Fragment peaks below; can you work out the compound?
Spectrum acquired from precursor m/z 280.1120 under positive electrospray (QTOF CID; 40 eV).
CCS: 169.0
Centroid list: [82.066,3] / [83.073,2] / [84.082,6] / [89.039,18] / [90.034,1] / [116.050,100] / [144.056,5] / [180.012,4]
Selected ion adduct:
[M+H]+
Formula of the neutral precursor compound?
C13H17N3O2S
Total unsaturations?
7
Proposed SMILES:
C(#N)c1ccc(S(=O)(=O)N2CCCC2CN)c(C)c1
